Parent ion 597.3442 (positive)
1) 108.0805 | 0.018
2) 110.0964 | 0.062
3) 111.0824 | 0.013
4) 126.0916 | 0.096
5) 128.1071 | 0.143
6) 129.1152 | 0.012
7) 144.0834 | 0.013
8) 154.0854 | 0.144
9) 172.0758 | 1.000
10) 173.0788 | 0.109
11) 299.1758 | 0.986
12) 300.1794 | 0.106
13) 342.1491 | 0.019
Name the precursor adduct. [2M+H]+. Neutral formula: C18H22N2O2. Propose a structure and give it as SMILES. Cc1ccc2[nH]c(C(=O)N3CCCC4OCCC43)cc2c1C. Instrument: Bruker timsTOF Pro 2. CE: 40 eV. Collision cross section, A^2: 238.5.
